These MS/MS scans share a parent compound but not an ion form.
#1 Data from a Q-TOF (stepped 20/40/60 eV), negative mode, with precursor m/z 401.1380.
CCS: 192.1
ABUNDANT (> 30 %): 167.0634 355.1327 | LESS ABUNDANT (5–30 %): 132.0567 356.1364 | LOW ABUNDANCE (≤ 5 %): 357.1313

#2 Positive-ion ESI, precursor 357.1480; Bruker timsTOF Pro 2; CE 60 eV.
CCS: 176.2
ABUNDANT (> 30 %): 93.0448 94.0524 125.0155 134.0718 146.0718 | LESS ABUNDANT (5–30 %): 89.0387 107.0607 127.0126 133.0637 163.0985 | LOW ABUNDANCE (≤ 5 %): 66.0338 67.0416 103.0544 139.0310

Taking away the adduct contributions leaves 356.1398 from 401.1380 as [M+HCOO]-; 356.1407 from 357.1480 as [M+H]+.
From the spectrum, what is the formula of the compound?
C19H21ClN4O
Fragment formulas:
from the [M+HCOO]- precursor, 355.1327 C19H20ClN4O-, 167.0634 C10H12Cl-, 132.0567 C7H6N3-
Annotated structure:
c1cc(C(C(=O)NCCc2nnc3ccccn23)C(C)C)ccc1Cl
